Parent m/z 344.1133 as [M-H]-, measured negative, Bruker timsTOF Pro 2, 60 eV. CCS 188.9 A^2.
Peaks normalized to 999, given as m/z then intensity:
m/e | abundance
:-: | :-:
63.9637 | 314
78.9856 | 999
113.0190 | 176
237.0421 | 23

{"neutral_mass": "345.1210", "formula": "C16H21F2NO3S", "precursor_ion": "C16H20F2NO3S-", "fragments": "113.0190 C6H3F2-, 78.9856 CH3O2S-, 63.9637 O2S-", "name": "N-[cyclopentyl(2,4-difluorophenyl)methyl]-3-methanesulfonylpropanamide", "smiles": "CS(=O)(=O)CCC(=O)NC(c1ccc(F)cc1F)C1CCCC1"}
